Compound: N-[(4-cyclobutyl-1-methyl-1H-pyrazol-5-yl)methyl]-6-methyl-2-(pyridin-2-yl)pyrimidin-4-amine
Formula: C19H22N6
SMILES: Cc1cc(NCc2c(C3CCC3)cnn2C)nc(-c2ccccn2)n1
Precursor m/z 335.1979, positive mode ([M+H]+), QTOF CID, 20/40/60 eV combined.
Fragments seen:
Intense (above 30% of base peak)	121.0772,335.1985
Moderate (5-30%)	93.0585,94.0662,105.0456,149.1083,187.0988,199.0989,307.1676
Faint (below 5%)	80.0505,106.0530,170.0722
